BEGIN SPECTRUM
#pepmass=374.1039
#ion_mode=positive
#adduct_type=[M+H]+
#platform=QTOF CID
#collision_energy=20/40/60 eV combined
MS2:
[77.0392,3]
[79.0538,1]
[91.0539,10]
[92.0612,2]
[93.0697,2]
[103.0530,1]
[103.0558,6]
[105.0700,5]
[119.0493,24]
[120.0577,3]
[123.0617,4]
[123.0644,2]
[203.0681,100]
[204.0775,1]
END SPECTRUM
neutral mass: 373.0959
candidate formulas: C17H18F3NO3S (+1.8 ppm), C11H21ClFN5O4S (-5.5 ppm), C18H17FN3O3P (-6.8 ppm); 118 CHNOPSFCl formulas within 10 ppm
formula: C17H18F3NO3S
fragments: 203.0681 C10H10F3O+, 119.0493 C8H7O+, 105.0700 C8H9+, 91.0539 C7H7+
diagnostic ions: 91.0539 = benzyl/tropylium
rdbe: 8
smiles: Cc1ccc(S(=O)(=O)NCc2ccc(COCC(F)(F)F)cc2)cc1
